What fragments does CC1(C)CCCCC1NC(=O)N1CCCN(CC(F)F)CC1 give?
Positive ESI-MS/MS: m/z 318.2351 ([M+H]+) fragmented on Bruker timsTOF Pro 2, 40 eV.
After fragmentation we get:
below 5%: 94.0469 / 163.1049. 5-30%: 108.0624 / 122.0783 / 137.0891 / 163.0686. above 30% of base peak: 165.1203.
CCS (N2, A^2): 176.3
